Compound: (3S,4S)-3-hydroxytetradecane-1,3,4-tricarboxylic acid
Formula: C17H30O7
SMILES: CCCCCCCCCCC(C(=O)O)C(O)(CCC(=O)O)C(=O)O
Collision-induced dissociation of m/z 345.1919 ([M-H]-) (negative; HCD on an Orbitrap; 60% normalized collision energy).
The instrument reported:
57.034 <24.7> (C3H5O-)
59.013 <4.1> (C2H3O2-)
71.050 <5.3> (C4H7O-)
73.029 <9.5> (C3H5O2-)
83.050 <2.1> (C5H7O-)
101.024 <100.0> (C4H5O3-)
124.016 <10.9> (C6H4O3-)
145.014 <10.5> (C5H5O5-)
211.206 <4.1> (C14H27O-)
239.200 <3.3> (C15H27O2-)
